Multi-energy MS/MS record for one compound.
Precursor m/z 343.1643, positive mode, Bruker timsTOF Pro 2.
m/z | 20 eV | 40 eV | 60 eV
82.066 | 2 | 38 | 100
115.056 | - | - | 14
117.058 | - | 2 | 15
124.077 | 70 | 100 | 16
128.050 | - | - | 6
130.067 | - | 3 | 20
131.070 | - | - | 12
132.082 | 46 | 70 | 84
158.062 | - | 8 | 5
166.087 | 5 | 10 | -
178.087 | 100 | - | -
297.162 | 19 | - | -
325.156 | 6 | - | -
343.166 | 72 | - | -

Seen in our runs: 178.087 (C10H12NO2+) tops the low-energy scan, 82.066 (C5H8N+) tops the high-energy scan.
adduct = [M+H]+
formula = C19H22N2O4
smiles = c1(C)onc(C)c1C(C)CC(=O)N1CCC(C(=O)O)c2ccccc21
